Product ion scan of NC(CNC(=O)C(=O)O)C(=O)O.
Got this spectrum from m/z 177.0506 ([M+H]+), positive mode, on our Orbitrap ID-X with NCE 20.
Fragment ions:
88.0389 999
116.0339 892
59.0601 833
87.0549 563
105.0655 340
70.0284 244
160.0238 203
131.0449 153
125.0103 133
177.0506 75
42.0337 74
86.0233 69
115.0499 54
